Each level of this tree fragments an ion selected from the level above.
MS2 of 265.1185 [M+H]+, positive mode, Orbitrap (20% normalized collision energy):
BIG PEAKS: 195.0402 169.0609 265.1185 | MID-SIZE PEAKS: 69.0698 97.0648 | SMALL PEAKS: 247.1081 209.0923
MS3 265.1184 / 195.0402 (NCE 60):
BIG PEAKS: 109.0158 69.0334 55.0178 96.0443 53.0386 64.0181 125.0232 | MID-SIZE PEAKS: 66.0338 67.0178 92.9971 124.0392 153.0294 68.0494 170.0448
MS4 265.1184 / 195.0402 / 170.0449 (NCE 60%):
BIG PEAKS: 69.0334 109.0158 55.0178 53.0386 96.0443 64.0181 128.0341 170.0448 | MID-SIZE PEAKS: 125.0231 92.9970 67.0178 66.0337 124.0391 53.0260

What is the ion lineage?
C13H17N2O4+, minus C5H10 gives C8H7N2O4+
What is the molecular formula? C13H16N2O4. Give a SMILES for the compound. COC(=O)c1cnc(NC(=O)C(C)C2CC2)c(O)c1.
